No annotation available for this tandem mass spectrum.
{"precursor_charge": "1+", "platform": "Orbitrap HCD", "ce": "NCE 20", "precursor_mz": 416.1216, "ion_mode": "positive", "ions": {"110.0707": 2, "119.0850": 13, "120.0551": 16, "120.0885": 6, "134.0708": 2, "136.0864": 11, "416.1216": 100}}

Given [M+H]+, one obtains M = 416.1216 - 1.0073 = 415.1143 Da.
formula_candidates=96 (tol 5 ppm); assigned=C21H16F3N3O3; error=-0.1 ppm; rdbe=14
Subformula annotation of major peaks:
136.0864 C7H10N3+, loss of C14H7F3O3
120.0551 C6H6N3+, loss of C15H11F3O3
Compound: Eleclazine. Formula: C21H16F3N3O3. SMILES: n1cccnc1CN1CCOc2ccc(-c3ccc(OC(F)(F)F)cc3)cc2C1=O.
